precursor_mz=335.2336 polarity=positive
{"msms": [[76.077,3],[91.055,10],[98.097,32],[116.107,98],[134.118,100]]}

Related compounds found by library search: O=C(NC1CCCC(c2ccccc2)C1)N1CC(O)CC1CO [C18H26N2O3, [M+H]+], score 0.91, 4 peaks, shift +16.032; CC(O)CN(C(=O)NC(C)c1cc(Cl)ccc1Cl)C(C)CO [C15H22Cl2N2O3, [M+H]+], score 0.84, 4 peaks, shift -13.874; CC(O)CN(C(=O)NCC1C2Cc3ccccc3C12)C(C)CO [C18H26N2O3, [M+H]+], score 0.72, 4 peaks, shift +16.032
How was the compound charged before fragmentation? [M+H]+
State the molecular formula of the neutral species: C19H30N2O3
Molecular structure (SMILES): CC(O)CN(C(=O)NC1CCC(c2ccccc2)CC1)C(C)CO
Which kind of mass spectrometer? Bruker timsTOF Pro 2
Which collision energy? 40 eV
CCS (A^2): 187.6
